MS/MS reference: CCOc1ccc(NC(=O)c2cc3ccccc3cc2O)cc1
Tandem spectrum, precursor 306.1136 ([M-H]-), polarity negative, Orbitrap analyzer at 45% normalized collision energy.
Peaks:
m/z (Th)	I (%)	label
107.0370	14.3	C6H5NO-
130.0417	3.4
134.0240	3.7	C7H4NO2-
142.0416	11.6	C10H6O-
233.0834	8.1	C16H11NO-
277.0732	100.0	C17H11NO3-
